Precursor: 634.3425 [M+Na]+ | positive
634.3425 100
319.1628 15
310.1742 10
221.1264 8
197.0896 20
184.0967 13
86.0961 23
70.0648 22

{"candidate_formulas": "C29H49N5O9 (+0.4 ppm), C36H46ClN7 (+4.8 ppm), C23H53ClF2N7O5P (+5.0 ppm); 141 CHNOPSFCl formulas within 5 ppm", "formula": "C29H49N5O9", "precursor_ion": "C29H49N5NaO9+", "fragments": "86.0961 C5H12N+; 70.0648 C4H8N+", "class": "Depsipeptides", "groups": "lactone, lactam, alcohol, pyrrolidine", "smiles": "CCC(C)C1NC(=O)C2CCCN2C(=O)C(CC(O)CO)OC(=O)CCNC(=O)C(C)N(C)C(=O)C(C(C)C)N(C)C1=O", "name": "Destruxin Ed1", "main_family": "Clavicipitaceae", "instrument": "Orbitrap ID-X", "collision_energy": "merged NCE 20/60"}
